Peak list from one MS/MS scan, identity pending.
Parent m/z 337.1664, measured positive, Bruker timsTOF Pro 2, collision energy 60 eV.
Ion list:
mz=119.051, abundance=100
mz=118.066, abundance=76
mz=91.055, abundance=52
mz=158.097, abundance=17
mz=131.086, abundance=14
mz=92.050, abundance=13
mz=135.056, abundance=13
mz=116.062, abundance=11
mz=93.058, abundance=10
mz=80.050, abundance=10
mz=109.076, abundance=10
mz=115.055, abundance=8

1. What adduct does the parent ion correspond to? [M+H]+
2. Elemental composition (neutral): C19H20N4O2
3. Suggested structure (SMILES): n1c(CCNC(=O)NCc2cccnc2)coc1-c1ccc(C)cc1
